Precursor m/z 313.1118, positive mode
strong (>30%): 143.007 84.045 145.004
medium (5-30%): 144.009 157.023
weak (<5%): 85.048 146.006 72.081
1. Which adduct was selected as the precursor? [M+H]+
2. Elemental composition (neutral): C15H18ClFN2O2
3. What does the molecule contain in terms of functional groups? amide, lactam, benzene ring, aryl fluoride, aryl chloride
4. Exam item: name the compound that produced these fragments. N-[2-(2-chloro-6-fluorophenyl)-2-methylpropyl]-5-oxopyrrolidine-2-carboxamide
5. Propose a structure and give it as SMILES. CC(C)(CNC(=O)C1CCC(=O)N1)c1c(F)cccc1Cl
6. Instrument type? Bruker timsTOF Pro 2
7. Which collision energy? 40 eV
8. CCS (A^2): 169.6
